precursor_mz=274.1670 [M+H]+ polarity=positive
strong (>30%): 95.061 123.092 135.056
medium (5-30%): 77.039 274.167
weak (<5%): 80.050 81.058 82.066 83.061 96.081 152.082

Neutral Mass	273.1590
Candidate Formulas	C11H20FN5O2 (-1.4 ppm), C14H19N5O (+2.8 ppm), C12H24N3O2P (-3.3 ppm), C11H23N5OS (-9.5 ppm); 10 CHNOPSFCl formulas within 10 ppm
Formula	C14H19N5O
Smiles	CC(Cc1cnn(C)c1)NC(=O)c1cc2n(n1)CCC2
Name	N-[1-(1-methyl-1H-pyrazol-4-yl)propan-2-yl]-4H,5H,6H-pyrrolo[1,2-b]pyrazole-2-carboxamide
Instrument	Bruker timsTOF Pro 2
Collision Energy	stepped 20/40/60 eV
Ccs	168.1
